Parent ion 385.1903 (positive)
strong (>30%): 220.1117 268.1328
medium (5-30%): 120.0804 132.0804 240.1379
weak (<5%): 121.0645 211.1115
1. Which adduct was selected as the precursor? [M+H]+
2. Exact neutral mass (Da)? 384.1838
3. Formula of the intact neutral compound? C25H24N2O2
4. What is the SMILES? Cc1ccc(OCC(=O)NCC(c2ccccc2)c2c[nH]c3ccccc23)cc1
5. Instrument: Orbitrap ID-X
6. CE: NCE 20%
